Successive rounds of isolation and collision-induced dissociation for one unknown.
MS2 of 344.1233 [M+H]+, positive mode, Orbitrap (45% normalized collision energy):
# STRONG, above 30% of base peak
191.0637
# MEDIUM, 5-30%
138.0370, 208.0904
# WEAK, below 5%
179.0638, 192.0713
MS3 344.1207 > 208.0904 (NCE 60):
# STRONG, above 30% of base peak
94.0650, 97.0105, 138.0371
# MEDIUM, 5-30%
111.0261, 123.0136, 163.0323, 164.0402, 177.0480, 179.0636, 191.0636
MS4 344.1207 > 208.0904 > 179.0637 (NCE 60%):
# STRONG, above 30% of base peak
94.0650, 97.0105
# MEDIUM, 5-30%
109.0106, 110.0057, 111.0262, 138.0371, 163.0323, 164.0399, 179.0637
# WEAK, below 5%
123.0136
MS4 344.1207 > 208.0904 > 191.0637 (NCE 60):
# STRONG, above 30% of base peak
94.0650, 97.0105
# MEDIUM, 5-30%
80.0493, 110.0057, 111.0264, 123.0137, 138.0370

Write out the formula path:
C18H19FN3OS+ -(C8H5FO)-> C10H14N3S+ -(CH3N)-> C9H11N2S+
C18H19FN3OS+ -(C8H5FO)-> C10H14N3S+ -(H3N)-> C10H11N2S+
Best-fit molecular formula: C18H18FN3OS. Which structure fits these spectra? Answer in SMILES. Cn1cc(-c2cccs2)nc1CCNC(=O)Cc1ccc(F)cc1.
